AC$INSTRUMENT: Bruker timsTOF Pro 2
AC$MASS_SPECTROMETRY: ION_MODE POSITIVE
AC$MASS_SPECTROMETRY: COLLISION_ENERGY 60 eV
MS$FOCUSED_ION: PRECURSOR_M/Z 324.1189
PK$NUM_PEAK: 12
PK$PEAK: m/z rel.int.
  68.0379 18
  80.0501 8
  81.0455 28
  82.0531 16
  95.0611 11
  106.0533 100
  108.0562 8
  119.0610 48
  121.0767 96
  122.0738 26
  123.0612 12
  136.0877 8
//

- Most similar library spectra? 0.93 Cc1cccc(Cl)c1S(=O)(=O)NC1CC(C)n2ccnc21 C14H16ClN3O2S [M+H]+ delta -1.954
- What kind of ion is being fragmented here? [M+H]+
- Possible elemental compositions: C15H18FN3O2S (+3.9 ppm), C10H19ClFN7S (+6.5 ppm), C8H15F2N9OS (+8.6 ppm); 57 CHNOPSFCl formulas within 10 ppm
- Top-ranked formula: C15H18FN3O2S
- Please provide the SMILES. Cc1cc(F)cc(C)c1S(=O)(=O)NC1CC(C)n2ccnc21
